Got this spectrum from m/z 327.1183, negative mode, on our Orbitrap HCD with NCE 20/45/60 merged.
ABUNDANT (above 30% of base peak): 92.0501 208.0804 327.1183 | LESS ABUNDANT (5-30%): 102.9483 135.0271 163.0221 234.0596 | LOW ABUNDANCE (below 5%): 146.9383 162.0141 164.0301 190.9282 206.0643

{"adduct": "[M-H]-", "formula": "C18H20N2O2S", "precursor_ion": "C18H19N2O2S-", "fragments": "234.0596 C12H12NO2S-, 208.0804 C11H14NOS-, 164.0301 C9H8OS-, 163.0221 C9H7OS-, 135.0271 C8H7S-, 92.0501 C6H6N-", "groups": "amide, benzene ring, thiophene", "name": "N2,N2-DIMETHYL-N5-PHENYL-4,5,6,7-TETRAHYDRO-1-BENZOTHIOPHENE-2,5-DICARBOXAMIDE", "smiles": "N(C(=O)C1CCc2sc(C(=O)N(C)C)cc2C1)c1ccccc1"}
